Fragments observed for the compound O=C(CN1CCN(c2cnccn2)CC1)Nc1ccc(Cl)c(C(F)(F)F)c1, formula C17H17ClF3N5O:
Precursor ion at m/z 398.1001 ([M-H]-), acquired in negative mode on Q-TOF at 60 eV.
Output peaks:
strong (>30%): 193.999
medium (5-30%): 94.041 199.025 233.994
weak (<5%): 120.056 213.986
CCS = 194.2
